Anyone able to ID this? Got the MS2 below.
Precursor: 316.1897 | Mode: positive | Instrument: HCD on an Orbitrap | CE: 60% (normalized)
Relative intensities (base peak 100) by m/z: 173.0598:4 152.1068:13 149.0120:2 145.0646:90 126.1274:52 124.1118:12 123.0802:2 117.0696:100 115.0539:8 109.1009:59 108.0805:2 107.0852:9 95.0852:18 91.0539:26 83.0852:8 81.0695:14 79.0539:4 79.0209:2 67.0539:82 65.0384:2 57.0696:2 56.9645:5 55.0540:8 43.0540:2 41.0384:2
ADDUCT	[M+H]+
PRECURSOR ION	C19H26NO3+
FORMULA	C19H25NO3
CLASS	Phenylpropanoids and polyketides > Phenylpropanoic acids
GROUPS	carboxylic acid; amide; benzene ring; pyrrolidine
SMILES	O=C(O)C(CC(=O)N1CC2CCCCC2C1)Cc1ccccc1
NAME	Mitiglinide
